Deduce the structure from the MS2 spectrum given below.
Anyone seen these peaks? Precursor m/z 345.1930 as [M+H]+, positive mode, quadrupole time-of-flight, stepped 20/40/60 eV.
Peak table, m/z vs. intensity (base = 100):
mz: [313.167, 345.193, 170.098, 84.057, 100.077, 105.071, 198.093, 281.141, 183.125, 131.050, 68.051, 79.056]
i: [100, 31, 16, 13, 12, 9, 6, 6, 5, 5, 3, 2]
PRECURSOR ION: C18H25N4O3+
FORMULA: C18H24N4O3
RDBE: 9
GROUPS: amide, methoxy, benzene ring, pyrrolidine
NAME: 1-[(2S,4R)-4-methoxy-2-(4-methyl-4H-1,2,4-triazol-3-yl)pyrrolidin-1-yl]-2-[3-(methoxymethyl)phenyl]ethan-1-one
SMILES: COCc1cccc(CC(=O)N2CC(OC)CC2c2nncn2C)c1
